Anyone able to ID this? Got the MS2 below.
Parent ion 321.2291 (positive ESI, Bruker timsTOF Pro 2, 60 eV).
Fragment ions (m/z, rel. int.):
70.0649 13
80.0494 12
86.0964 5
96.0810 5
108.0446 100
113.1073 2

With [M+H]+ as the ion type, we get M = 321.2291 - 1.0073 = 320.2218.
Mass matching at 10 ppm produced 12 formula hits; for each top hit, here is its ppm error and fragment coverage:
C10H28N10S -0.3 ppm, 27%
C17H28N4O2 +1.9 ppm, 100%
C12H29ClN8 +4.5 ppm, 91%
C12H26F2N8 -9.4 ppm, 27%
Best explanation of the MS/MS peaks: C17H28N4O2 (+1.9 ppm, RDBE 6).
Assign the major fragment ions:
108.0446 C6H6NO+, loss of C11H23N3O
96.0810 C6H10N+, loss of C11H19N3O2
86.0964 C5H12N+, loss of C12H17N3O2
80.0494 C5H6N+, loss of C12H23N3O2
70.0649 C4H8N+, loss of C13H21N3O2
Substructure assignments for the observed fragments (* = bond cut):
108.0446 *C(=O)c1c[nH]cc1C
96.0810 *CN1CCC(*)CC1
86.0964 *C1CCN(*)CC1
80.0494 *c1c[nH]cc1C
Structure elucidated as CCN(CC)C(=O)CN1CCC(NC(=O)c2c[nH]cc2C)CC1; its formula is C17H28N4O2.
